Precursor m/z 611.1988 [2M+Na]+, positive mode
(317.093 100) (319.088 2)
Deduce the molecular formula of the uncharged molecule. C14H18N2O3S
Can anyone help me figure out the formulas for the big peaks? 317.093 C14H18N2NaO3S+
MS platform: Bruker timsTOF Pro 2
Which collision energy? 40 eV
CCS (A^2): 231.8
